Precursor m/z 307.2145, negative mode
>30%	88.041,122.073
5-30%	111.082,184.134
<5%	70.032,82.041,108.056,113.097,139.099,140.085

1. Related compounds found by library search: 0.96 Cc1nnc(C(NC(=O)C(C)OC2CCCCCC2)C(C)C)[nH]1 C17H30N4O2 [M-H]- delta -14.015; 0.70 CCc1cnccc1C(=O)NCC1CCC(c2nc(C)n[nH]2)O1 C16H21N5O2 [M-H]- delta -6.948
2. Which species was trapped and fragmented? [M-H]-
3. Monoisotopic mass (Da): 308.2212
4. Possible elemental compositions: C16H28N4O2 (+1.8 ppm), C13H29FN4O3 (-1.9 ppm), C14H33N2O3P (-3.6 ppm), C15H32O6 (+6.1 ppm); 11 CHNOPSFCl formulas within 10 ppm
5. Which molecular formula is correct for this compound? C16H28N4O2
6. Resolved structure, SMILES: CCC(NC(=O)C(C)OC1CCCCCC1)c1nc(C)n[nH]1
7. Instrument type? Bruker timsTOF Pro 2
8. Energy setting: 40 eV
9. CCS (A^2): 180.6
